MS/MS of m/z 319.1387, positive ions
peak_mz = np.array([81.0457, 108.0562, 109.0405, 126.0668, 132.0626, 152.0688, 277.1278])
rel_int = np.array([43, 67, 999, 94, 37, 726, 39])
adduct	[M+H]+
neutral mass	318.1304
candidate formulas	C13H17F3N4O2 (+3.3 ppm), C13H20F2N4OS (-3.7 ppm), C11H23FO9 (-3.7 ppm), C15H18N4O4 (-4.3 ppm), C13H25F3OS2 (+4.8 ppm); 45 CHNOPSFCl formulas within 10 ppm
formula	C13H17F3N4O2
neutral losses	C2H2O (ketene) to 277.1278
smiles	C1CC(C(F)(F)F)N(C(C)=O)CC1NC(=O)c1c[nH]c(C)n1
instrument	Bruker timsTOF Pro 2
collision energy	40 eV
